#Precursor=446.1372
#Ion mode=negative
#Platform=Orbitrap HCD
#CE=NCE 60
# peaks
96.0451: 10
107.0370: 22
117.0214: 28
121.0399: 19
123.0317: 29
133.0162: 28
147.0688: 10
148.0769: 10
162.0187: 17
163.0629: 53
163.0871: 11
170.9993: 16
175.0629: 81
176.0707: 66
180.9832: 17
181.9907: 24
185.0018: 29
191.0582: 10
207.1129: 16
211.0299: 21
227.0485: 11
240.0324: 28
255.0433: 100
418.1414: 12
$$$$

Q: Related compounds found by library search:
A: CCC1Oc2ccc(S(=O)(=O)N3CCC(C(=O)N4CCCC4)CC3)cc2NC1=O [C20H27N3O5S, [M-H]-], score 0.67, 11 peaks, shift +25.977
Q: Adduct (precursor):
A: [M-H]-
Q: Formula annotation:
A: C21H25N3O6S
Q: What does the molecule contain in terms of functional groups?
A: amide; lactam; sulfonamide; benzene ring; piperidine; furan
Q: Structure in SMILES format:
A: CCC1Oc2ccc(S(=O)(=O)N3CCC(C(=O)NCc4ccco4)CC3)cc2NC1=O
Q: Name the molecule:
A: 1-[(2-ETHYL-3-OXO-3,4-DIHYDRO-2H-1,4-BENZOXAZIN-6-YL)SULFONYL]-N-[(FURAN-2-YL)METHYL]PIPERIDINE-4-CARBOXAMIDE
